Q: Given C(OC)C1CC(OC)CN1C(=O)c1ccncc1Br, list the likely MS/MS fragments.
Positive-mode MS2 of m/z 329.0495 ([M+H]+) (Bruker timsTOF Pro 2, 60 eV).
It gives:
{"masses": [68.049, 76.019, 78.034, 79.042, 80.050, 108.046, 118.053, 128.934, 155.945, 156.069, 157.076, 157.960, 183.939], "heights": [66, 105, 324, 327, 211, 38, 129, 871, 1000, 44, 174, 499, 316]}
